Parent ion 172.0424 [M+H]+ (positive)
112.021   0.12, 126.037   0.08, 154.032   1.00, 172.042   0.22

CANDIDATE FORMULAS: C7H9NO2S (-1.6 ppm), C5H3F2N5 (-3.1 ppm), C4H7F2NO4 (+4.7 ppm)
FORMULA: C7H9NO2S
PRECURSOR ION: C7H10NO2S+
NEUTRAL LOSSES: H2O (water) to 154.032; CH2O2 (formic acid (or H2O + CO)) to 126.037; C2H4O2 (acetic acid) to 112.021
GROUPS: carboxylic acid; thiazole
SMILES: Cc1csc(CCC(=O)O)n1
INSTRUMENT: Orbitrap ID-X
COLLISION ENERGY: NCE 20
